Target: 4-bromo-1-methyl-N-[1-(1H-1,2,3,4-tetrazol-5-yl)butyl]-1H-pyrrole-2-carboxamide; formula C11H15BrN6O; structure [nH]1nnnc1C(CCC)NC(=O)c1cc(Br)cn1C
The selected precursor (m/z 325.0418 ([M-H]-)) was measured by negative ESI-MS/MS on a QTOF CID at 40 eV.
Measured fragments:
78.9185/63%; 95.0610/50%; 123.0702/14%; 157.9638/24%; 200.9676/100%; 255.0182/3%; 325.0381/18%
CCS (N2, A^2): 173.4
